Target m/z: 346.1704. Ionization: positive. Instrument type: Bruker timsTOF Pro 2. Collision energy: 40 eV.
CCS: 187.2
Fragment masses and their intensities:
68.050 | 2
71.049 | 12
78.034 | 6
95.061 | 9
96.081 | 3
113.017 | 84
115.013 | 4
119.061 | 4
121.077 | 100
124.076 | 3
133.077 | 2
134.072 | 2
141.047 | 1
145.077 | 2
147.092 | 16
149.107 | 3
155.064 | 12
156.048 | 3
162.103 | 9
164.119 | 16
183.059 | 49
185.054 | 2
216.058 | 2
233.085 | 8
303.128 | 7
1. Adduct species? [M+H]+
2. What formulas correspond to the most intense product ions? 183.059 C8H11N2OS+, 121.077 C7H9N2+, 113.017 C4H5N2S+
3. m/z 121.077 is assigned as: C7H9N2+
4. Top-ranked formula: C17H23N5OS
5. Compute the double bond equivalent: 9
6. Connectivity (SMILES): CC(C)C(=O)Nc1nc(CN2CCN(c3ccccn3)CC2)cs1
